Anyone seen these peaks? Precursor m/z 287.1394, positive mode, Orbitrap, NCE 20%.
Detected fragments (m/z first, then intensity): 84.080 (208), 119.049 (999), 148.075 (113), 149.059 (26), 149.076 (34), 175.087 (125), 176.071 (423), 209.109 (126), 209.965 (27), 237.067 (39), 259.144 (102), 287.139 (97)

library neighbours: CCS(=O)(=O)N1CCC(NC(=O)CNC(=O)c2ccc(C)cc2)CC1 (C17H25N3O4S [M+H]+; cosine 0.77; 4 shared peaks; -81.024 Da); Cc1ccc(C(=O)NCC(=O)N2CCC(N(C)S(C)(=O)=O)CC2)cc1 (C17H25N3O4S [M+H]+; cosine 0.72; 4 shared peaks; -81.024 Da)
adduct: [M+H-H2O]+
formula: C16H20N2O4
precursor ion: C16H19N2O3+
smiles: Cc1cccc(C(=O)NCC(=O)NCC2(C(=O)O)CCC2)c1
